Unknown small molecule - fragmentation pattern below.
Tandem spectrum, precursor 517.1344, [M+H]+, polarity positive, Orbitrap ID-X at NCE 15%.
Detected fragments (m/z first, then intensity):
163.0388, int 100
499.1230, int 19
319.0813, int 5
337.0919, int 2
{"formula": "C25H24O12", "class": "Organic oxygen compounds > Organooxygen compounds > Alcohols and polyols", "smiles": "O=C(C=Cc1ccc(O)c(O)c1)OC1CC(O)(C(=O)O)CC(OC(=O)C=Cc2ccc(O)c(O)c2)C1O", "name": "Dicaffeoylquinic acid"}
